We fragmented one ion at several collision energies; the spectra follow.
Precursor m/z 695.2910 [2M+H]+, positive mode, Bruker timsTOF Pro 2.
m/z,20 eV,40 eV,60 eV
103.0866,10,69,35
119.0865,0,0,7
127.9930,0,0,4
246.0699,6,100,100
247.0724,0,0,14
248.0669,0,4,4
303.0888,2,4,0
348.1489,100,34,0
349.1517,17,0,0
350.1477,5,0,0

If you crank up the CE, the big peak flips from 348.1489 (C16H22N5O2S+) to 246.0699 (C12H12N3OS+).
1. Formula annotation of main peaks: 348.1489 C16H22N5O2S+; 246.0699 C12H12N3OS+; 103.0866 C4H11N2O+
2. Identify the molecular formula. C16H21N5O2S
3. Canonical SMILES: c1cccc(C(C)(C)c2nnc(NC(=O)NCC(=O)NCC)s2)c1
